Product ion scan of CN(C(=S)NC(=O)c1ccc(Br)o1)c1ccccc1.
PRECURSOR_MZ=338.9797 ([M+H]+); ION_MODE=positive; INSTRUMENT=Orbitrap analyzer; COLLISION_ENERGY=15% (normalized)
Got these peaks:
108.081 49 C7H10N+
150.037 100 C8H8NS+
172.923 5 C5H2BrO2+
231.059 3 C12H11N2OS+
259.054 47 C13H11N2O2S+
338.979 27 C13H12BrN2O2S+
